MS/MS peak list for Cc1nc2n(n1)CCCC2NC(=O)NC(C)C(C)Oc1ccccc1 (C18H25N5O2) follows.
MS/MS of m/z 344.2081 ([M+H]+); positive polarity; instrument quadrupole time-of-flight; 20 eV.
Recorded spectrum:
136.0876 242
153.1142 999
179.0933 64
344.2079 307
CCS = 181.6
